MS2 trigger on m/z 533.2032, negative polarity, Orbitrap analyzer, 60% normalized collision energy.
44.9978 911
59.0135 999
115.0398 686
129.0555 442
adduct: [M+HCOO]-
formula: C26H32O9
precursor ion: C27H33O11-
fragments: 115.0398 C5H7O3-; 59.0135 C2H3O2-; 44.9978 CHO2-
rdbe: 11
class: Lipids and lipid-like molecules > Prenol lipids > Triterpenoids
np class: Terpenoids / Triterpenoids
smiles: CC1(C)OC(=O)CC(O)C2(C)C1CC(=O)C1(C)C2C(O)CC2(C)C(c3ccoc3)OC(=O)C3OC321
